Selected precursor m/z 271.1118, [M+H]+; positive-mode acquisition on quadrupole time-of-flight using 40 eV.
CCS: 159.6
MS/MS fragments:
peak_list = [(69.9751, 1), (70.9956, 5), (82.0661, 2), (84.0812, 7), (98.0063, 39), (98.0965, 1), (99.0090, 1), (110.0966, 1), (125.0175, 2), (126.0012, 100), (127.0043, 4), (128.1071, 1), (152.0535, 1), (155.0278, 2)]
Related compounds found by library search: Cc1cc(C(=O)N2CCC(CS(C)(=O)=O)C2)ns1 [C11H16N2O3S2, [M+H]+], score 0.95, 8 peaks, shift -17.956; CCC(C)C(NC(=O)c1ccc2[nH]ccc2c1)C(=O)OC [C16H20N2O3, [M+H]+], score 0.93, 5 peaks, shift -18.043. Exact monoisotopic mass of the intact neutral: 270.1038. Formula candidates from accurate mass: C12H18N2O3S (+2.6 ppm), C11H20ClFO4 (+4.1 ppm), C11H21Cl2FN2 (-7.6 ppm), C12H21ClF2S (+9.1 ppm), C9H22N2O3S2 (-9.9 ppm); 28 CHNOPSFCl formulas within 10 ppm. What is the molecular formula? C12H18N2O3S. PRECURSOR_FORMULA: C12H19N2O3S+. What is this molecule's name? [6,6-dimethyl-4-(5-methyl-1,2-thiazole-3-carbonyl)morpholin-2-yl]methanol. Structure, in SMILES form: Cc1cc(C(=O)N2CC(CO)OC(C)(C)C2)ns1.
